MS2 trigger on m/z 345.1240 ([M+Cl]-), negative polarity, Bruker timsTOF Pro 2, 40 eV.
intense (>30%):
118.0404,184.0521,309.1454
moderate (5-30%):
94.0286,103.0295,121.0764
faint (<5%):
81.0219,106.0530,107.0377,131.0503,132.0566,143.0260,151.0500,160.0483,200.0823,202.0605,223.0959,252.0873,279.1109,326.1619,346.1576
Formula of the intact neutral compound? C16H18N6O. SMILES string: CN1C(=O)CC(CNc2ccc(C#N)nc2)C1c1nccn1C. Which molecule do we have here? 5-({[(2R,3S)-1-methyl-2-(1-methyl-1H-imidazol-2-yl)-5-oxopyrrolidin-3-yl]methyl}amino)pyridine-2-carbonitrile.
